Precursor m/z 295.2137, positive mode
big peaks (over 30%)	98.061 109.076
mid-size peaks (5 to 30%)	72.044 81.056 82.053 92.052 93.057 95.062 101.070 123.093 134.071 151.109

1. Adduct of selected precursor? [M+H]+
2. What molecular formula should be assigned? C15H26N4O2
3. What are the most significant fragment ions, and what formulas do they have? 134.071 C7H8N3+, 123.093 C7H11N2+, 109.076 C6H9N2+, 98.061 C5H8NO+, 95.062 C5H7N2+
4. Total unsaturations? 5
5. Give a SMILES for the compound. CCC(C)NC(=O)CN1CCOCC1c1c(C)n[nH]c1C
6. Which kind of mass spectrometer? Bruker timsTOF Pro 2
7. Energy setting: 60 eV
8. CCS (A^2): 170.3
